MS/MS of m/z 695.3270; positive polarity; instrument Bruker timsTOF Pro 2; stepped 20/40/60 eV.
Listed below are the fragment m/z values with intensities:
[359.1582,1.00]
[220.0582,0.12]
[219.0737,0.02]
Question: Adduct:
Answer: [2M+Na]+
Question: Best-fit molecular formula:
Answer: C17H24N2O5
Question: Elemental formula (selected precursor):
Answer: C34H48N4NaO10+
Question: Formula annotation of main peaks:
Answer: 359.1582 C17H24N2NaO5+; 220.0582 C9H11NNaO4+
Question: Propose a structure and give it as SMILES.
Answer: O=C(CCCNC(=O)c1ccco1)NC1CCCCCC1C(=O)O
